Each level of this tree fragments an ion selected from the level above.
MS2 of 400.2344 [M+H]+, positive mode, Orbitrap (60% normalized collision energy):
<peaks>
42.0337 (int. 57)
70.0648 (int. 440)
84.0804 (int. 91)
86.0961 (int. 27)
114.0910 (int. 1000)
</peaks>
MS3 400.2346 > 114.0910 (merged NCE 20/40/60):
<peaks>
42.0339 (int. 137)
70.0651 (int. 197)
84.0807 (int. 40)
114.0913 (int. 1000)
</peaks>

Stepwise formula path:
C21H30N5O3+ -(C15H18N4O2)-> C6H12NO+
formula	C21H29N5O3
smiles	COc1ccc(C2CCCN2C(=O)Nc2cnn(CCN3CCOCC3)c2)cc1
